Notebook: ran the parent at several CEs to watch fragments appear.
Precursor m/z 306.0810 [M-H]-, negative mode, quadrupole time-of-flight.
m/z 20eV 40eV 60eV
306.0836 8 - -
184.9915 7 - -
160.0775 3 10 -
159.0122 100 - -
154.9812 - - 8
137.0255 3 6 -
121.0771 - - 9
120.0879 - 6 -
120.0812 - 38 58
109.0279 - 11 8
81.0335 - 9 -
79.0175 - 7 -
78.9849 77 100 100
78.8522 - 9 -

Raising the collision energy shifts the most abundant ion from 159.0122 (C6H7O3S-) to 78.9849 (CH3O2S-).
1. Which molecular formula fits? C15H17NO4S
2. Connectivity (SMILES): Cc1cc(C)cc(NC(=O)CS(=O)(=O)c2ccoc2C)c1
